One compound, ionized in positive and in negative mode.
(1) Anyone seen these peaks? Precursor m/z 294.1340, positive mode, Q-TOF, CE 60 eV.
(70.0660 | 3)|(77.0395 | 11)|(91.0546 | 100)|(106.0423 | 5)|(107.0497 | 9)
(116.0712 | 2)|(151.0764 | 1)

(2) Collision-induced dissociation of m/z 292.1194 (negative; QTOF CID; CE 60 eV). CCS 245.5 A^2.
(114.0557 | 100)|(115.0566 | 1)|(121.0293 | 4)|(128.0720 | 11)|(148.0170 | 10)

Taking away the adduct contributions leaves 293.1267 from 294.1340 as [M+H]+, 293.1267 from 292.1194 as [M-H]-.
Q: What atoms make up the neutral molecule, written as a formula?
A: C15H19NO5
Q: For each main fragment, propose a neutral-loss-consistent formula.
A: from the [M-H]- precursor, 128.0720 C6H10NO2-, 121.0293 C7H5O2-, 114.0557 C5H8NO2-
Q: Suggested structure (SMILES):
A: COc1cccc(OC)c1CC(=O)N1CCCC1C(=O)O
